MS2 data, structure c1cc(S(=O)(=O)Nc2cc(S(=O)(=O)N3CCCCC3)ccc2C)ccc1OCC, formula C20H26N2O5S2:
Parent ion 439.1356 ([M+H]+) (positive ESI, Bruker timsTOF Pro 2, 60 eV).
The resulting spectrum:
77.039(181) [C6H5+] 84.081(1000) [C5H10N+] 91.054(81) [C7H7+] 94.041(43) [C6H6O+] 104.050(60) [C7H6N+] 106.065(44) [C7H8N+] 109.029(129) 121.065(256) [C8H9O+] 132.081(83) 137.060(81) 141.001(724) [C6H5O2S+] 147.092(61) 149.072(66) 169.032(177) [C8H9O2S+] 183.068(67) 185.027(126) [C8H9O3S+]
Ion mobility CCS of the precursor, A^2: 201.9
